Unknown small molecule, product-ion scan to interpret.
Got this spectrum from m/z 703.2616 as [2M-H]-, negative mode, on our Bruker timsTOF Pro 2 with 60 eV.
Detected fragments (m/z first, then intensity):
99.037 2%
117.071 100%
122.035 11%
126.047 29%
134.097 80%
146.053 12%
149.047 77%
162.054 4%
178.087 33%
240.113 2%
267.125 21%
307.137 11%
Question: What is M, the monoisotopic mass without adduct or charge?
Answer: 352.1347
Question: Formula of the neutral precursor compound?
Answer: C16H18F2N4O3
Question: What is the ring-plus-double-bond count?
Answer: 9
Question: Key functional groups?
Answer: carboxylic acid; urea; benzene ring; pyrazole
Question: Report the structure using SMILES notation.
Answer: Cn1ncc(NC(=O)NCC(C)(C(=O)O)c2ccccc2)c1C(F)F
